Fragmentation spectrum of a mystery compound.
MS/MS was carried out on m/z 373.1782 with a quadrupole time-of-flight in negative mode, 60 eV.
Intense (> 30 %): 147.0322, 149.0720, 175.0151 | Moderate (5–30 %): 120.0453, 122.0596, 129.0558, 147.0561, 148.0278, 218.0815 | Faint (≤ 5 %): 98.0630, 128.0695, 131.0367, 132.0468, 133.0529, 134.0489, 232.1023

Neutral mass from [M-H]-: 373.1782 + 1.0073 = 374.1855 Da.
73 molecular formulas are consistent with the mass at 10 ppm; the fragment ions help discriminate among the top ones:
C13H24ClFN10 -0.9 ppm, 97%
C18H31FN2OS2 -1.9 ppm, 92%
C18H23FN6O2 -3.1 ppm, 99%
C20H26N2O5 +3.5 ppm, 98%
C18H28F2N2O2S +4.1 ppm, 96%
Parsimony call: C20H26N2O5 (+3.5 ppm, RDBE 9) beats C18H23FN6O2, which covers the fragments equally but needs more heteroatom kinds.
Can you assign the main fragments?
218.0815 C12H12NO3-, loss of C8H13NO2
149.0720 C8H9N2O-, loss of C12H16O4
147.0561 C8H7N2O-, loss of C12H18O4
147.0322 C8H5NO2-, loss of C12H20NO3
129.0558 C6H9O3-, loss of C14H16N2O2
122.0596 C7H8NO-, loss of C13H17NO4
120.0453 C7H6NO-, loss of C13H19NO4
Here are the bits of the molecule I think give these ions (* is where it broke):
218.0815 *Oc1c(*)cccc1NC(=O)C1CCOCC1
149.0720 *Nc1cccc2c1OCCN2*
147.0561 *Nc1cccc2c1OCCN2*
Note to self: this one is O=C(Nc1cccc2c1OCCN2C(=O)C1CCOCC1)C1CCOCC1, C20H26N2O5.
